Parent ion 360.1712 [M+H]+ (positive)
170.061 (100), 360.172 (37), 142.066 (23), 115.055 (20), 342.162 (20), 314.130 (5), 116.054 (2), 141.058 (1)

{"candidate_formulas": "C16H26ClF4NO (+0.1 ppm), C22H21N3O2 (+1.5 ppm), C15H18FN9O (+5.8 ppm); 66 CHNOPSFCl formulas within 10 ppm", "formula": "C22H21N3O2", "fragments": "170.061 C11H8NO+, 142.066 C10H8N+, 115.055 C9H7+", "smiles": "c1c(NC(=O)c2cccc3ccc(C)nc23)ccc2c1CCC(=O)N2CC", "instrument": "Bruker timsTOF Pro 2", "collision_energy": "stepped 20/40/60 eV", "ccs": "196.1"}
